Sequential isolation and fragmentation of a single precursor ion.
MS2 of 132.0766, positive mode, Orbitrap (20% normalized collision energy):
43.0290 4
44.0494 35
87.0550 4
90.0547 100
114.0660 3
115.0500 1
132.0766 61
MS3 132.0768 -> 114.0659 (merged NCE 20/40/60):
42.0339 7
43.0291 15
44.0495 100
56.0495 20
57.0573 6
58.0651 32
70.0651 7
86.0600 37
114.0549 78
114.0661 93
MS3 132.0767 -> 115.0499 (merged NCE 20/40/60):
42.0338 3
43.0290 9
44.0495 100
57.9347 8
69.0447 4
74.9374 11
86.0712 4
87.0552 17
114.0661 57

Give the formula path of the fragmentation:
C4H10N3O2+ -(H2O)-> C4H8N3O+
C4H10N3O2+ -(H3N)-> C4H7N2O2+
Q: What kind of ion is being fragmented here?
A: [M+H]+
Q: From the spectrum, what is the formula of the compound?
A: C4H9N3O2
Q: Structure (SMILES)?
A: CN(CC(=O)O)C(=N)N
Q: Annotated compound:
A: creatine
Q: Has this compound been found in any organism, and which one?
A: Homo sapiens, Mus musculus
